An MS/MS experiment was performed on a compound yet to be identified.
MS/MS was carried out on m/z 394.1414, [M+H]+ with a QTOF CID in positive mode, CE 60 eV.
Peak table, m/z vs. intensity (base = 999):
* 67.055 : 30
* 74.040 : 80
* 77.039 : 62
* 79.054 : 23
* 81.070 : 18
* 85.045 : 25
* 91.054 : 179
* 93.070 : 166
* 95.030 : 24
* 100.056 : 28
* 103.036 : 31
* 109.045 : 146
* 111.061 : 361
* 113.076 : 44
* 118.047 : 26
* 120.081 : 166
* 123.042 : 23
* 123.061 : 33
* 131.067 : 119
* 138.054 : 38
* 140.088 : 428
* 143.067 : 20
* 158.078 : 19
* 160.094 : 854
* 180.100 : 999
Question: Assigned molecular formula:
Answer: C16H22F3N3O3S
Question: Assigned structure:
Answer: CC1(C)C(C(F)(F)F)CCN1CCC(=O)Nc1cccc(S(N)(=O)=O)c1
